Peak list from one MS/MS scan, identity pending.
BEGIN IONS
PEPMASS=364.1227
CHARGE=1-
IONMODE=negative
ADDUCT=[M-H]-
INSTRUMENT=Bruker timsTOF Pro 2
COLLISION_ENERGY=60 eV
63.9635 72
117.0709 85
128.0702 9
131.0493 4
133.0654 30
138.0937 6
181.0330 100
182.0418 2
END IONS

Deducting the [M-H]- adduct from the precursor gives 364.1227 + 1.0073 = 365.1300 Da.
Got 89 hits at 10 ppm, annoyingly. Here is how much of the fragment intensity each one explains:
C18H23NO5S +0.8 ppm, 100%
C11H23N7O3S2 -1.1 ppm, 100%
C16H25F2NO2S2 +1.4 ppm, 100%
Both C18H23NO5S and C11H23N7O3S2 annotate the same product ions, yet the formula is C18H23NO5S (+0.8 ppm, RDBE 8).
Annotated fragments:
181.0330 C9H9O2S-, loss of C9H13NO3
138.0937 C8H12NO-, loss of C10H10O4S
128.0702 C6H10NO2-, loss of C12H12O3S
117.0709 C9H9-, loss of C9H13NO5S
63.9635 O2S-, loss of C18H22NO3
Bond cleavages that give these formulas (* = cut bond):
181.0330 *S(=O)(=O)c1ccc2c(c1)CCC2
138.0937 *CCC(=O)N1CCCC(*)C1
128.0702 *N1CCCC(C(=O)O)C1
117.0709 *c1ccc2c(c1)CCC2
Compound: O=C(O)C1CCCN(C(=O)CCS(=O)(=O)c2ccc3c(c2)CCC3)C1; Formula: C18H23NO5S
